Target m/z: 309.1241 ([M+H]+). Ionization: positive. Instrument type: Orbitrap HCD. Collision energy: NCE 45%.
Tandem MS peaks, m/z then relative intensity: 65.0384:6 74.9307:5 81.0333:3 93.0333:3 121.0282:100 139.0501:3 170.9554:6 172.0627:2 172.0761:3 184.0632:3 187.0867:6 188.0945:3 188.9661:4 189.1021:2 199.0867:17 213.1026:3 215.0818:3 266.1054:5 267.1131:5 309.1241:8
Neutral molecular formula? C18H16N2O3. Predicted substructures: ketone, methoxy, benzene ring, furan, pyrazole. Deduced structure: COc1ccc(-n2ncc3c2CC(c2ccco2)CC3=O)cc1.
